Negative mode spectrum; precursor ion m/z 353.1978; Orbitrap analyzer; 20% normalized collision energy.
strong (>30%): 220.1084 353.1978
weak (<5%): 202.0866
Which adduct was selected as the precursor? [M-H]-
Formula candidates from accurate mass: C20H26N4O2 (-1.4 ppm), C13H26N10S (-3.3 ppm), C14H31ClN4O4 (+4.8 ppm); 20 CHNOPSFCl formulas within 5 ppm
Suggest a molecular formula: C20H26N4O2
Looking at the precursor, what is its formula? C20H25N4O2-
Formula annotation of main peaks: 220.1084 C11H14N3O2-
Structural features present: amide, lactam, benzene ring, pyrazole
Proposed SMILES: Cc1cccc(N2CC(C(=O)Nc3ccnn3C(C)(C)C)CC2=O)c1C
